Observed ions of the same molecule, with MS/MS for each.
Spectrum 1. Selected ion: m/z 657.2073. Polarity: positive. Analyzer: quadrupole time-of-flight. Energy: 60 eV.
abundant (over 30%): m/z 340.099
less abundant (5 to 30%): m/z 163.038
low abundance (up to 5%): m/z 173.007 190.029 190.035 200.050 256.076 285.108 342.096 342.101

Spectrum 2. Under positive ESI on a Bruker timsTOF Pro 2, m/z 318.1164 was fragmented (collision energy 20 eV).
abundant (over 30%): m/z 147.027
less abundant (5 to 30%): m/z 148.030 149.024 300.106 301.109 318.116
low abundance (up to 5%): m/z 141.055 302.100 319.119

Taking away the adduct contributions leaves 317.1090 from 657.2073 as [2M+Na]+; 317.1091 from 318.1164 as [M+H]+.
Q: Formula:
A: C17H19NO3S
Q: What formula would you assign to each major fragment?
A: from the [2M+Na]+ precursor, 340.099 C17H19NNaO3S+
Q: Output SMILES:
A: CN(Cc1csc2ccccc12)C(=O)C1CCC(C(=O)O)C1
